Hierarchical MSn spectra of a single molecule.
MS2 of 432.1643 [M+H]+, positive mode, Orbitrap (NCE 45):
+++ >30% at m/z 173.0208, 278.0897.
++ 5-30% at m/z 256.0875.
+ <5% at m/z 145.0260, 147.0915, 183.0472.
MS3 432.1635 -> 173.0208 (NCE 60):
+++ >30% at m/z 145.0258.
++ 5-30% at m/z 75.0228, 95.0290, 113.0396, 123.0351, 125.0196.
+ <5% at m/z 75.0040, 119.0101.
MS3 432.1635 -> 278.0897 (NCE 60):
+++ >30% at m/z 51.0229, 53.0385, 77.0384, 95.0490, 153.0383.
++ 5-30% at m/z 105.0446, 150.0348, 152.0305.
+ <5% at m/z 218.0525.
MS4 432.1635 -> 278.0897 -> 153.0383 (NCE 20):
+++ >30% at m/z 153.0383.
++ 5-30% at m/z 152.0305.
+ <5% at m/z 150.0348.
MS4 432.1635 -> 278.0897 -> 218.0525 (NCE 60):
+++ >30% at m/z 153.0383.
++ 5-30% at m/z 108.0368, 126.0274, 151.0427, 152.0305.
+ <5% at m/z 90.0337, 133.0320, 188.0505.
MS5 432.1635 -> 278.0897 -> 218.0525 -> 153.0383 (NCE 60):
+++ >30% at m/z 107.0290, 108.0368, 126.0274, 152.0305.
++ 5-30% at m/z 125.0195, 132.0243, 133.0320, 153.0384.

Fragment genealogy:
C21H21F3N5O2+ -(C13H17N5O)-> C8H4F3O+
C21H21F3N5O2+ -(C7H10N2O2)-> C14H11F3N3+ -(C6H6FN2)-> C8H5F2N+
C21H21F3N5O2+ -(C7H10N2O2)-> C14H11F3N3+ -(C3H5F)-> C11H6F2N3+ -(C3HN2)-> C8H5F2N+
{"formula": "C21H20F3N5O2", "smiles": "c1(C(C)C)cc(=O)nc(-n2nc(C3CC3)cc2NC(=O)c2ccccc2C(F)(F)F)[nH]1"}
